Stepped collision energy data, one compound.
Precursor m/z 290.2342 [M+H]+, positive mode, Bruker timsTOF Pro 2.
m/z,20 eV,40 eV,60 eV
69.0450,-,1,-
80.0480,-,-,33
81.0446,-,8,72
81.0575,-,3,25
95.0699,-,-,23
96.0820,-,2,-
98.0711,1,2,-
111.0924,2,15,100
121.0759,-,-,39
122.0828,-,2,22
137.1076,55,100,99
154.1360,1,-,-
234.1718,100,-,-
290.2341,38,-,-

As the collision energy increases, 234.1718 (C12H20N5+) gives way to 111.0924 (C6H11N2+) as the dominant ion.
{"fragments": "234.1718 C12H20N5+; 137.1076 C8H13N2+; 122.0828 C7H10N2+; 121.0759 C7H9N2+; 111.0924 C6H11N2+; 81.0446 C4H5N2+; 80.0480 C5H6N+", "formula": "C16H27N5", "smiles": "Cc1nn(C)c(C)c1C(C)NCc1cnn(C(C)(C)C)c1"}
